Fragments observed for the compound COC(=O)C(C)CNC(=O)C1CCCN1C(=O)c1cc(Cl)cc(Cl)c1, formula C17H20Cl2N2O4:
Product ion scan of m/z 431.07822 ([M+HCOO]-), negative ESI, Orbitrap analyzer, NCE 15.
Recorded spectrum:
mass = 385.07254, 285.01977, 239.10300, 206.03723, 144.96135, 139.05069, 44.99771
INTENSITY = 100, 12, 10, 3, 3, 3, 78
ann = C17H19Cl2N2O4-, -, C11H15N2O4-, C11H9ClNO-, C6H3Cl2-, C6H7N2O2-, CHO2-
